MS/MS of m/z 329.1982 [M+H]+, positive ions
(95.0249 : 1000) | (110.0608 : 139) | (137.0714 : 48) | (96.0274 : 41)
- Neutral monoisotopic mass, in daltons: 328.1899
- What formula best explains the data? C18H24N4O2
- Note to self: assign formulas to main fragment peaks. 137.0714 C7H9N2O+, 110.0608 C6H8NO+, 95.0249 C4H3N2O+
- Functional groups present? amide; pyridine; piperidine; pyrazole
- Inferred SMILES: Cc1cnccc1OC1CCN(C(=O)c2cnn(C(C)C)c2)CC1
- Instrument: Bruker timsTOF Pro 2
- Energy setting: 60 eV
- Collision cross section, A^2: 194.1
